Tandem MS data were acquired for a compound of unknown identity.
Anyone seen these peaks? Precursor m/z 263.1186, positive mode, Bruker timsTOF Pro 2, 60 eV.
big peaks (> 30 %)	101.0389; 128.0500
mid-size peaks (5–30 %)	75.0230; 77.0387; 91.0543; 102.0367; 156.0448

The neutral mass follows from [M+H]+ as 263.1186 - 1.0073 = 262.1113 Da.
Formula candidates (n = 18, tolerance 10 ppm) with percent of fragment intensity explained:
C14H15FN2O2 -1.6 ppm, 94%
C17H14N2O +2.7 ppm, 94%
C7H12F2N8O +4.2 ppm, 94%
C7H15FN8S -4.3 ppm, 91%
C10H11FN8 +8.6 ppm, 91%
Tie-break: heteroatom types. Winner C17H14N2O (+2.7 ppm, RDBE 12); runner-up C14H15FN2O2 needs more element kinds.
Proposed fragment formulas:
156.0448 C10H6NO+, loss of C7H9N
128.0500 C9H6N+, loss of C8H9NO
91.0543 C7H7+, loss of C10H8N2O
77.0387 C6H5+, loss of C11H10N2O; phenyl
75.0230 C6H3+, loss of C11H12N2O
Here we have N-(4-methylphenyl)quinoline-8-carboxamide, C17H14N2O, whose SMILES is c1cc(C)ccc1NC(=O)c1cccc2cccnc12.
